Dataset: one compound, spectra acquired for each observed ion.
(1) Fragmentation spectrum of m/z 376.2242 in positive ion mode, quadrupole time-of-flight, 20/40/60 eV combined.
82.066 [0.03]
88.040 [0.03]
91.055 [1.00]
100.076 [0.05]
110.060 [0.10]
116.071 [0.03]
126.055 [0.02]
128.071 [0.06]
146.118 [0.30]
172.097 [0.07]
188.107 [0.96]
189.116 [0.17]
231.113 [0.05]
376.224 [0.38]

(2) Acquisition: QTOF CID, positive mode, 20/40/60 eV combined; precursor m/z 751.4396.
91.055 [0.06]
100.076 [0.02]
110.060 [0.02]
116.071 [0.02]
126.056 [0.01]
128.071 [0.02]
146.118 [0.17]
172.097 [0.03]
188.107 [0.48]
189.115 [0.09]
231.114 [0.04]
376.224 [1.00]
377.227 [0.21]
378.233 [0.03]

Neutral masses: 375.2169 from 376.2242 as [M+H]+; 375.2162 from 751.4396 as [2M+H]+.
FORMULA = C20H29N3O4
FRAGMENTS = from the [2M+H]+ precursor, 376.224 C20H30N3O4+; 231.114 C13H15N2O2+; 188.107 C12H14NO+; 146.118 C7H16NO2+; 91.055 C7H7+
SMILES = CCOCC1CN(C(=O)NC2CC(=O)N(Cc3ccccc3)C2C)CCO1
